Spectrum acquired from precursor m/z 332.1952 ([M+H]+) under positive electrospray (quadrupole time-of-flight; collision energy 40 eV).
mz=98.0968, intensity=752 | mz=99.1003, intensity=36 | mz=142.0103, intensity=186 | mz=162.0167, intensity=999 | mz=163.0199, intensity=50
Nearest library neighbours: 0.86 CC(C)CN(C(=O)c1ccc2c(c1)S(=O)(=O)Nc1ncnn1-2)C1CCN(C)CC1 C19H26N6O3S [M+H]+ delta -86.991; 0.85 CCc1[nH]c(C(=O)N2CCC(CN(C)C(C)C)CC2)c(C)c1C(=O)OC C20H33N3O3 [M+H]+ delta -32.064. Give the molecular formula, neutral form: C16H24F3N3O. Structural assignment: CC(C)N(C)CC1CCN(C(=O)c2c[nH]c(C(F)(F)F)c2)CC1. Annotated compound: methyl(propan-2-yl)({1-[5-(trifluoromethyl)-1H-pyrrole-3-carbonyl]piperidin-4-yl}methyl)amine.
